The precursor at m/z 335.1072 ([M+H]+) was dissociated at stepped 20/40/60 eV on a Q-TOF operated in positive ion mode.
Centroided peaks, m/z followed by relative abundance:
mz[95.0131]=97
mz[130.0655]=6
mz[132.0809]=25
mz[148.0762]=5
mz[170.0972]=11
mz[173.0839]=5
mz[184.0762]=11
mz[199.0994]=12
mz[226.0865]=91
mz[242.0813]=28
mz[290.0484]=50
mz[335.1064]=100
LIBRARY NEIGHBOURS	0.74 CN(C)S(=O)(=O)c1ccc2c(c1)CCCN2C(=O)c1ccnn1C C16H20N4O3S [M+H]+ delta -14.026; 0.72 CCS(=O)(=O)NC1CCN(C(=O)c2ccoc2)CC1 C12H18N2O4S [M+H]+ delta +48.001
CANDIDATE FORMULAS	C15H16FN4O2P (+1.3 ppm), C24H14O2 (+1.6 ppm), C14H12F2N6O2 (+2.8 ppm), C16H18N2O4S (+3.6 ppm); 89 CHNOPSFCl formulas within 10 ppm
FORMULA	C16H18N2O4S
PRECURSOR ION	C16H19N2O4S+
FRAGMENTS	290.0484 C14H12NO4S+, 226.0865 C14H12NO2+, 184.0762 C12H10NO+, 132.0809 C9H10N+, 95.0131 C5H3O2+
NEUTRAL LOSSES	C2H7N (dimethylamine or ethylamine) to 290.0484
SMILES	CN(C)S(=O)(=O)c1ccc2c(c1)CCCN2C(=O)c1ccco1
